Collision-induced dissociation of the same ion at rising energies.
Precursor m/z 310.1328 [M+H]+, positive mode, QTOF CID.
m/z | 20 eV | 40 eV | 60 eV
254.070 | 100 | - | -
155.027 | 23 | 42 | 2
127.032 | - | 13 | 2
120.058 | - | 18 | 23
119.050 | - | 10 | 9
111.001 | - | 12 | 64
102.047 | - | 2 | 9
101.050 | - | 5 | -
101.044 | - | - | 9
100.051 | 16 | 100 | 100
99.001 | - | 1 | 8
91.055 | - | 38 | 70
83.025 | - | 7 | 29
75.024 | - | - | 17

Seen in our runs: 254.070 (C11H13ClN3O2+) tops the low-energy scan, 100.051 (C3H6N3O+) tops the high-energy scan.
FRAGMENTS	254.070 C11H13ClN3O2+; 155.027 C8H8ClO+; 127.032 C7H8Cl+; 111.001 C6H4Cl+; 100.051 C3H6N3O+; 91.055 C7H7+; 83.025 C3H3N2O+; 75.024 C6H3+
FORMULA	C15H20ClN3O2
SMILES	Cc1nn(C(C)(C)C)c(=O)n1CCOc1ccccc1Cl
